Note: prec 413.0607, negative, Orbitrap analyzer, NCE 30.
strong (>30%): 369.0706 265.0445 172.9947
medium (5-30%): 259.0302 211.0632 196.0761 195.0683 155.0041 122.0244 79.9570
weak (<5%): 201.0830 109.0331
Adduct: [M-H]-
Precursor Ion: C20H14FN2O5S-
Fragments: 369.0706 C19H14FN2O3S-; 196.0761 C13H10NO-; 172.9947 C6H4FNO2S-; 155.0041 C6H5NO2S-; 79.9570 O3S-
Formula: C20H15FN2O5S
Rdbe: 14
Smiles: O=C(O)c1ccccc1C(=O)Nc1ccc(S(=O)(=O)Nc2ccc(F)cc2)cc1
